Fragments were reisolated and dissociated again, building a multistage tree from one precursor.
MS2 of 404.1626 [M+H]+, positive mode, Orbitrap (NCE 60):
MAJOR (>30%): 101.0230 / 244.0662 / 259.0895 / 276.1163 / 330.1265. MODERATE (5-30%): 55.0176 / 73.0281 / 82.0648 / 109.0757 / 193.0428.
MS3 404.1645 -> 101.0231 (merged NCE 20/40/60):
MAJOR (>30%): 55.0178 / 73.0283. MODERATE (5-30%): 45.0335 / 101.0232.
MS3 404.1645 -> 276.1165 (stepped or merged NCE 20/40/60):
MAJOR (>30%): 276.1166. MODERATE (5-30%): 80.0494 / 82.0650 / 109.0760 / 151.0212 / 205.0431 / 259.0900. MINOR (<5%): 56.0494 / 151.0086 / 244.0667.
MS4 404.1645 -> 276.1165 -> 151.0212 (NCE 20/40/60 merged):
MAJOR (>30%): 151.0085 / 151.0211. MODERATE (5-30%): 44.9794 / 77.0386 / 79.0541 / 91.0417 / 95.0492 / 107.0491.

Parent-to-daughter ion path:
C20H26N3O4S+ -(C16H21N3OS)-> C4H5O3+
C20H26N3O4S+ -(C6H8O3)-> C14H18N3OS+
{"formula": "C20H25N3O4S", "smiles": "C(=O)(CCC(=O)N1CCC(c2nnc(-c3ccccc3OC)s2)CC1)OCC"}
